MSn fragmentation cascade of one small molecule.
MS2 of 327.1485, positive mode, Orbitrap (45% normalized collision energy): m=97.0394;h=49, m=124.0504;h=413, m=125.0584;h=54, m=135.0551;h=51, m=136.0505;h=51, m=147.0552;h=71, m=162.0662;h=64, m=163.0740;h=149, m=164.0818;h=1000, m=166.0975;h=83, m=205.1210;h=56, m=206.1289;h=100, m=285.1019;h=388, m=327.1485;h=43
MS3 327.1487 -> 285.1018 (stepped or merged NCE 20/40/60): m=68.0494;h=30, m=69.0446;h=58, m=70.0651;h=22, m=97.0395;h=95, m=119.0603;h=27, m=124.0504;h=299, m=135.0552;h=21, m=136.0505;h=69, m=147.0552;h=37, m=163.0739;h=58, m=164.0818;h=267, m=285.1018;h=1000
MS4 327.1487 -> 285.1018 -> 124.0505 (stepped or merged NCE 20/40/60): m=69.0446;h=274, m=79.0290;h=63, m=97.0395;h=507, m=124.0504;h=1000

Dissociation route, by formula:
C14H23N4O3S+ -(C3H6)-> C11H17N4O3S+ -(C6H11NO2S)-> C5H6N3O+
Adduct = [M+H]+
Formula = C14H22N4O3S
Smiles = CCCOc1nccnc1N1CCC(NS(=O)(=O)C2CC2)C1
Name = N-[1-(3-PROPOXYPYRAZIN-2-YL)PYRROLIDIN-3-YL]CYCLOPROPANESULFONAMIDE
